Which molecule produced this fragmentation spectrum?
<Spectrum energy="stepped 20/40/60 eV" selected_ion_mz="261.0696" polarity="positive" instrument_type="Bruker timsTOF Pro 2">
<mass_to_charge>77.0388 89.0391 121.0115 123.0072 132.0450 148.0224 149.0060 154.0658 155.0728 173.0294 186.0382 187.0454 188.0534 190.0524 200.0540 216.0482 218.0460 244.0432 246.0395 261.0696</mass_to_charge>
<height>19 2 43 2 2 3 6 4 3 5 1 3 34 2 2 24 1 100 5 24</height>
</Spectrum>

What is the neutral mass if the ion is [M+H]+? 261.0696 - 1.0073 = 260.0623 Da.
Searched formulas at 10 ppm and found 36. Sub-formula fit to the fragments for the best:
C5H14ClFN6OS +0.3 ppm, 59%
C11H6F2N6 +0.5 ppm, 47%
C7H11F3N2O5 +1.2 ppm, 68%
C13H12N2O2S +1.4 ppm, 78%
Fragment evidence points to C13H12N2O2S; deviation +1.4 ppm, 9 rings plus double bonds.
What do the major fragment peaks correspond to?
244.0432 C13H10NO2S+, loss of ammonia (H3N)
216.0482 C12H10NOS+, loss of formamide (or NH3 + CO) (CH3NO)
188.0534 C11H10NS+, loss of C2H3NO2
187.0454 C11H9NS+, loss of C2H4NO2
173.0294 C10H7NS+, loss of C3H6NO2
77.0388 C6H5+, loss of C7H8N2O2S; phenyl
These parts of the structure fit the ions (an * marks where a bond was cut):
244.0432 *C(=O)c1cc(-c2csc(C3CC3)n2)ccc1O
216.0482 *c1cc(-c2csc(C3CC3)n2)ccc1O
Matched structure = 5-(2-cyclopropyl-1,3-thiazol-4-yl)-2-hydroxybenzamide, C13H12N2O2S, NC(=O)c1cc(-c2csc(C3CC3)n2)ccc1O
